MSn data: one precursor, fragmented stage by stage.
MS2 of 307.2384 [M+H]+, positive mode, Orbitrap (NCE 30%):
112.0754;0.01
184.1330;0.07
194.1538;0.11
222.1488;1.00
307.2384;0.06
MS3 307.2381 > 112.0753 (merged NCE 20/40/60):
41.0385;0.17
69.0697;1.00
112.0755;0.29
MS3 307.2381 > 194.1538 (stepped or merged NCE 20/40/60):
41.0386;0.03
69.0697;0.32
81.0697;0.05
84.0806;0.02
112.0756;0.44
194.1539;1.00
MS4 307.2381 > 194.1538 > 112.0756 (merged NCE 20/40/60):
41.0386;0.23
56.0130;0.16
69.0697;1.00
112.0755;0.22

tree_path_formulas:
C18H31N2O2+ -(C12H21NO)-> C6H10NO+
C18H31N2O2+ -(C6H11NO)-> C12H20NO+ -(C6H10)-> C6H10NO+
FORMULA	C18H30N2O2
SMILES	C1CCCCN1C(=O)C1CCC(C(=O)N2CCCCC2)CC1
NAME	1-{[4-(1-piperidinylcarbonyl)cyclohexyl]carbonyl}piperidine
